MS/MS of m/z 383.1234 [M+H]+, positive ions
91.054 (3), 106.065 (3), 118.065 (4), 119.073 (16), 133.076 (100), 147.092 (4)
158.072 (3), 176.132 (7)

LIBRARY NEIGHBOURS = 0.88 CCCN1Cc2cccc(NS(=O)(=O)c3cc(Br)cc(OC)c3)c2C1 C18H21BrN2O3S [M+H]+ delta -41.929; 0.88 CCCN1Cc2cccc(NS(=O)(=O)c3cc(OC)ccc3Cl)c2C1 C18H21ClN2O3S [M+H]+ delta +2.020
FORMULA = C18H20F2N2O3S
PRECURSOR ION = C18H21F2N2O3S+
FRAGMENTS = 133.076 C8H9N2+; 119.073 C8H9N+; 118.065 C8H8N+
DIAGNOSTIC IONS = 91.054 = benzyl/tropylium
RDBE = 9
SMILES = CCCN1Cc2cccc(NS(=O)(=O)c3ccccc3OC(F)F)c2C1
INSTRUMENT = Orbitrap ID-X
COLLISION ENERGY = 60% (normalized)
